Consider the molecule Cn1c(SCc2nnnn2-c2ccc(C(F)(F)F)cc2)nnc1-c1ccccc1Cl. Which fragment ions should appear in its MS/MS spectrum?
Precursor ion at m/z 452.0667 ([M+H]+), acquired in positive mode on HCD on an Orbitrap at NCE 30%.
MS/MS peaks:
138.0106;113 165.0216;792 172.0368;27 194.0483;65 199.0479;1000 226.0203;978 238.0203;140
